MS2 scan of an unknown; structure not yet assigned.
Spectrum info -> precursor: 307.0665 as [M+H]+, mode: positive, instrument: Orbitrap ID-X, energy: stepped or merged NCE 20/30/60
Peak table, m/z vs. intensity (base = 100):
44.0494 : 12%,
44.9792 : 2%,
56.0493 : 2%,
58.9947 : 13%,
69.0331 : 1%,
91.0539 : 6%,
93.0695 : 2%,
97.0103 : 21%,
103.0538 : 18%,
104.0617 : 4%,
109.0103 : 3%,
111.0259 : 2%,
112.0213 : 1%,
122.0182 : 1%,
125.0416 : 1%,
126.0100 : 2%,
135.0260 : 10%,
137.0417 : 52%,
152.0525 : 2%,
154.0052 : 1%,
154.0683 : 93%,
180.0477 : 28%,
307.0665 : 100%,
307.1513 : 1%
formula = C15H15ClN2OS
smiles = O=C(Nc1cccc(Cl)c1)N1CCC(c2ccsc2)C1
name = N-(3-chlorophenyl)-3-(thiophen-3-yl)pyrrolidine-1-carboxamide
